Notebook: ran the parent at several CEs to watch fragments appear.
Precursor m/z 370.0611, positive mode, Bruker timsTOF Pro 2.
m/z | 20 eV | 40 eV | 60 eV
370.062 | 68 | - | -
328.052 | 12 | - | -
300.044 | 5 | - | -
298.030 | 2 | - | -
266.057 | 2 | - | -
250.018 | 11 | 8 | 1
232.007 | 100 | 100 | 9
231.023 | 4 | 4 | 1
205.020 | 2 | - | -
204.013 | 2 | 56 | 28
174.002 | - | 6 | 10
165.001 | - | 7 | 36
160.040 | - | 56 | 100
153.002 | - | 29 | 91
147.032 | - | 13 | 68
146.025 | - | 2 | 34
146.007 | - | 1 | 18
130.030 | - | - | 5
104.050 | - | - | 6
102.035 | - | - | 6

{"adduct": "[M+H]+", "fragments": "328.052 C14H10N5O3S+; 204.013 C10H6NO2S+; 146.007 C8H4NS+", "formula": "C16H11N5O4S", "smiles": "Cc1nc(Cc2noc(-c3csc(-c4ccc5c(c4)OCO5)n3)n2)no1", "name": "5-[2-(1,3-dioxaindan-5-yl)-1,3-thiazol-4-yl]-3-[(5-methyl-1,2,4-oxadiazol-3-yl)methyl]-1,2,4-oxadiazole"}
